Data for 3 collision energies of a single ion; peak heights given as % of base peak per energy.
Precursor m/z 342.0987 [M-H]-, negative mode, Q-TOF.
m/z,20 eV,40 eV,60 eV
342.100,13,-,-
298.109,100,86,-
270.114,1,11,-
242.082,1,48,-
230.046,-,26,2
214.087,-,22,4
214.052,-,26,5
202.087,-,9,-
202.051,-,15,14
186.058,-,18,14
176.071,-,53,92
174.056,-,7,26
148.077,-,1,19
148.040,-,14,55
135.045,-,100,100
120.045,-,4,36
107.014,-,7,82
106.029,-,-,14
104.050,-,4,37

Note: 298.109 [C17H16NO4-] is the top peak at low CE, replaced by 135.045 [C8H7O2-] once the energy is high.
Peak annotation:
298.109 C17H16NO4-, 270.114 C16H16NO3-, 242.082 C14H12NO3-, 230.046 C12H8NO4-, 214.087 C13H12NO2-, 214.052 C12H8NO3-, 202.051 C11H8NO3-, 176.071 C10H10NO2-
So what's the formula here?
C18H17NO6
Name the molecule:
5-[2-(2,3-dihydro-1,4-benzodioxin-6-yl)pyrrolidine-1-carbonyl]furan-3-carboxylic acid
Identify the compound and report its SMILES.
O=C(O)c1coc(C(=O)N2CCCC2c2ccc3c(c2)OCCO3)c1
